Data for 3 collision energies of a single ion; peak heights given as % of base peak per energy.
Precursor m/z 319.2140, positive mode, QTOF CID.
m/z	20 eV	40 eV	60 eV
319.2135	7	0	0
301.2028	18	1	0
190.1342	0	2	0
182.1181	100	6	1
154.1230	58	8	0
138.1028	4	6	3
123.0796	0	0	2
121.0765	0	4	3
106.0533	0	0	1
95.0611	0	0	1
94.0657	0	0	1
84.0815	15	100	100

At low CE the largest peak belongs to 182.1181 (C10H16NO2+); by high CE, 84.0815 (C5H10N+) is largest.
adduct: [M+H]+
fragments: 301.2028 C17H25N4O+, 182.1181 C10H16NO2+, 154.1230 C9H16NO+, 84.0815 C5H10N+
formula: C17H26N4O2
smiles: C(C)CC(=O)N1CCCCC1C(=O)Nc1cccc(N(C)C)n1
